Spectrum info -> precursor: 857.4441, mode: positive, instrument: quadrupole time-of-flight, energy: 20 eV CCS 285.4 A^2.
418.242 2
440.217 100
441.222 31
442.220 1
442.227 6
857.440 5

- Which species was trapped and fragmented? [2M+Na]+
- Formula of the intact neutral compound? C22H31N3O5
- Deduce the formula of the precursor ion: C44H62N6NaO10+
